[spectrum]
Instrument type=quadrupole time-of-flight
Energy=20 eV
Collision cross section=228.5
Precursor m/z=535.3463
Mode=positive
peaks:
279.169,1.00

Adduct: [2M+Na]+
Neutral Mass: 256.1787
Formula: C13H24N2O3
Fragments: 279.169 C13H24N2NaO3+
